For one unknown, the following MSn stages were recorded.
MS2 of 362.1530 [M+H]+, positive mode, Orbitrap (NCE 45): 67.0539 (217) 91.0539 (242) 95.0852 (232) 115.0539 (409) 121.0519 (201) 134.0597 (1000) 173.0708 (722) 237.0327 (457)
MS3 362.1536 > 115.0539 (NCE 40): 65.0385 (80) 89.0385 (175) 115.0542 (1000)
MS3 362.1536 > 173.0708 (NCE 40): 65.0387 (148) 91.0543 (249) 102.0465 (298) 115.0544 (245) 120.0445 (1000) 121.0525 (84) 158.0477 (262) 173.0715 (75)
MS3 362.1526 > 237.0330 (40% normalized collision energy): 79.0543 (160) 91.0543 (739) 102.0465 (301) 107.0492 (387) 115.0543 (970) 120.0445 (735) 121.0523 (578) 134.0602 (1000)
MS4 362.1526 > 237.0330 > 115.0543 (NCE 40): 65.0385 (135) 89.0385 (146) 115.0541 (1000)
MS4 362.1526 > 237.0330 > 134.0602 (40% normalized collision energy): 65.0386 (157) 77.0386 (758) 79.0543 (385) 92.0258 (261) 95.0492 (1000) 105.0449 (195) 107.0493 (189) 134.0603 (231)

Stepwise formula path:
C18H24N3O3S+ -(C8H15NO2S)-> C10H9N2O+
C18H24N3O3S+ -(C8H15N)-> C10H9N2O3S+
Question: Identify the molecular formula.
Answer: C18H23N3O3S
Question: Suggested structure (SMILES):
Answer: n1(-c2ccccc2OC)cc(S(=O)(=O)N2CC3(CCCCC3)C2)cn1
